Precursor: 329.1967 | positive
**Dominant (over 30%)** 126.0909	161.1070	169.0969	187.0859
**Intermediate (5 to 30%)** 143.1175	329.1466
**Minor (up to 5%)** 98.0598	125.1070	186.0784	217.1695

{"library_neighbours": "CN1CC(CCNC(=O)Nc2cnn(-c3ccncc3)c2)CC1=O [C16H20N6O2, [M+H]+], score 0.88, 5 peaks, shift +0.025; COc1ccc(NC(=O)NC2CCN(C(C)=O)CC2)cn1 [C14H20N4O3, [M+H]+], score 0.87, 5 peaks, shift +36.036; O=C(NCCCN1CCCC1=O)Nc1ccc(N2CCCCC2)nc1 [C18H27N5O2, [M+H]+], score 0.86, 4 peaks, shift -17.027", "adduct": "[M+H]+", "formula": "C18H24N4O2", "fragments": "169.0969 C8H13N2O2+, 161.1070 C10H13N2+, 126.0909 C7H12NO+", "smiles": "CCn1cc(NC(=O)NCCCN2CCCC2=O)c2ccccc21", "instrument": "Orbitrap ID-X", "collision_energy": "NCE 30%"}
